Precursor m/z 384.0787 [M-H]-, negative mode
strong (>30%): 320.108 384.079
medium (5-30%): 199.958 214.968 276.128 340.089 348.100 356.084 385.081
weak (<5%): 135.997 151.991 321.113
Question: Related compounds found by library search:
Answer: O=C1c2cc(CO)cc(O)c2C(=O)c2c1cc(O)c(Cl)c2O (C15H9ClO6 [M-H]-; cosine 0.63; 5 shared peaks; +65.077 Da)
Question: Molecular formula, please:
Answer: C16H20ClN3O4S
Question: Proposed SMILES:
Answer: CCN(CC(=O)O)C1CCN(S(=O)(=O)c2cc(Cl)ccc2C#N)CC1
Question: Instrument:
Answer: Bruker timsTOF Pro 2
Question: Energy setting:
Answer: 20 eV
Question: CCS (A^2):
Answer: 176.8
